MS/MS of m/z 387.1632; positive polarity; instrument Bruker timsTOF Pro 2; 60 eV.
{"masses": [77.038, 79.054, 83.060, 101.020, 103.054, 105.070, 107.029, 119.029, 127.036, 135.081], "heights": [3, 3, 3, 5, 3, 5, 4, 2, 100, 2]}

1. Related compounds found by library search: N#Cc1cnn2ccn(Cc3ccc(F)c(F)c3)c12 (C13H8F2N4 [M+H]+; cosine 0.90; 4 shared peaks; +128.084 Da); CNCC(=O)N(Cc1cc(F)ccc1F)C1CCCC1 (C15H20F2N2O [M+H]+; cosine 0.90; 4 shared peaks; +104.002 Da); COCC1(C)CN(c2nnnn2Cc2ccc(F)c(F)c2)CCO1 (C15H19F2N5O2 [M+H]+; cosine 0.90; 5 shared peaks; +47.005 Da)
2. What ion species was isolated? [M+H]+
3. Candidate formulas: C13H20F2N10S (-0.5 ppm), C20H20F2N4O2 (+1.3 ppm), C16H26ClF3N2O3 (-6.4 ppm); 107 CHNOPSFCl formulas within 10 ppm
4. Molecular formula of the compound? C20H20F2N4O2
5. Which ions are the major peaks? 127.036 C7H5F2+; 107.029 C7H4F+; 105.070 C8H9+
6. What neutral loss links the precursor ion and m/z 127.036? C13H16N4O2
7. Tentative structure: COc1cccc(CCNC(=O)c2nnn(Cc3ccc(F)cc3F)c2C)c1
8. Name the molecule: 1-[(2,4-difluorophenyl)methyl]-N-[2-(3-methoxyphenyl)ethyl]-5-methyl-1H-1,2,3-triazole-4-carboxamide
